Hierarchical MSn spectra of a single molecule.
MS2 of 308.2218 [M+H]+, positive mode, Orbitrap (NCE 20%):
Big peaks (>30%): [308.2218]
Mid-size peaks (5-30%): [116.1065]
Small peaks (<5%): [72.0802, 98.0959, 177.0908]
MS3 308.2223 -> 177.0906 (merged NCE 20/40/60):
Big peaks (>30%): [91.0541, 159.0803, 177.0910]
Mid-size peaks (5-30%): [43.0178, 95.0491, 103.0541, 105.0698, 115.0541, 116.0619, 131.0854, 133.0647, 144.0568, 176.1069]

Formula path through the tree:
C18H30NO3+ -(C7H17NO)-> C11H13O2+
Top-ranked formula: C18H29NO3. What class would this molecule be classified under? Benzenoids > Phenols > Tyrosols and derivatives. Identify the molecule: Levobetaxolol. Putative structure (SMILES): CC(C)NCC(O)COc1ccc(CCOCC2CC2)cc1.
